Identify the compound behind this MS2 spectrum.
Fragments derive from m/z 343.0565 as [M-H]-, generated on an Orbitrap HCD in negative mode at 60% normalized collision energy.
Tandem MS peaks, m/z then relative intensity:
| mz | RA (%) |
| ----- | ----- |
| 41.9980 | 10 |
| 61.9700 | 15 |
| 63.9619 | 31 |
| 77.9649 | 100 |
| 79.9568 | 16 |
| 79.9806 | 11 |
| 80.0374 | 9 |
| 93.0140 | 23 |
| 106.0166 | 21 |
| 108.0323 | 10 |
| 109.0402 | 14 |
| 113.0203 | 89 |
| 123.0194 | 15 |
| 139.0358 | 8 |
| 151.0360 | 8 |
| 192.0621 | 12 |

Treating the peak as [M-H]- leaves a neutral of 343.0565 + 1.0073 = 344.0638 Da.
Neutral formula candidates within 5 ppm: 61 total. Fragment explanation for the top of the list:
C9H15ClF2N6O2S +1.2 ppm, 93%
C14H14F2N2O4S -1.3 ppm, 100%
C8H15F2N6O3PS +1.7 ppm, 100%
C10H21N2O5PS2 +2.4 ppm, 91%
Equal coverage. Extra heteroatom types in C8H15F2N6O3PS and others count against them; C14H14F2N2O4S stands (-1.3 ppm, RDBE 8).
Which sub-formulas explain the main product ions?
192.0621 C11H8F2N-, loss of C3H5NO4S
113.0203 C6H3F2-, loss of C8H10N2O4S
93.0140 C6H2F-, loss of C8H11FN2O4S
79.9568 O3S-, loss of C14H13F2N2O
77.9649 NO2S-, loss of C14H13F2NO2
63.9619 O2S-, loss of C14H13F2N2O2
61.9700 NOS-, loss of C14H13F2NO3
Annotated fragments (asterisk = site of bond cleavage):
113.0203 *c1cc(F)cc(F)c1
These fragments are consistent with 3,5-DIFLUOROBENZYL 2-ETHYL-5-METHYL-2H-1,2,6-THIADIAZINE-4-CARBOXYLATE 1,1-DIOXIDE, C14H14F2N2O4S (CCN1C=C(C(=O)OCc2cc(F)cc(F)c2)C(C)=NS1(=O)=O).
